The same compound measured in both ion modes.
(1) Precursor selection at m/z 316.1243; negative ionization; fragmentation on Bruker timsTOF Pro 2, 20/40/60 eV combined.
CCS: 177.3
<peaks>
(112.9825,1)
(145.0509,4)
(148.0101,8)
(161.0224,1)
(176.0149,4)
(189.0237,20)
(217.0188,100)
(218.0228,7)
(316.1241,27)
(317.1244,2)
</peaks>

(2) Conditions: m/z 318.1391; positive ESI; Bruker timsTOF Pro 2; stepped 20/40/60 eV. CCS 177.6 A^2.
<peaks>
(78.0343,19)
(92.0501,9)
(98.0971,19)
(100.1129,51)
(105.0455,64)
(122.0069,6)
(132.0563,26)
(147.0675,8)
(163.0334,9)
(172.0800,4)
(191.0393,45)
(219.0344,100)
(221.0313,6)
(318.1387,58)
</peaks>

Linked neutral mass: 317.1316 from 316.1243 as [M-H]-, 317.1318 from 318.1391 as [M+H]+
{"formula": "C15H19N5OS", "fragments": "from the [M-H]- precursor, 217.0188 C9H5N4OS-, 189.0237 C8H5N4S-, 145.0509 C7H5N4-", "smiles": "O=C(CSc1n[nH]c(-c2ccccn2)n1)N1CCCCC1C"}
